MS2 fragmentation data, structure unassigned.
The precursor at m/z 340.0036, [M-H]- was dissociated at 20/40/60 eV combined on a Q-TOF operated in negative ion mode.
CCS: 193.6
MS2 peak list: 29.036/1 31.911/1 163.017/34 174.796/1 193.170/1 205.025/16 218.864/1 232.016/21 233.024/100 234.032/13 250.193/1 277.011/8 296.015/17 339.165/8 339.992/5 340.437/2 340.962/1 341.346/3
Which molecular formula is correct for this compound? C14H12ClNO5S
Suggested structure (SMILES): CS(=O)Cc1cc(NC(=O)c2cc(C(=O)O)co2)ccc1Cl
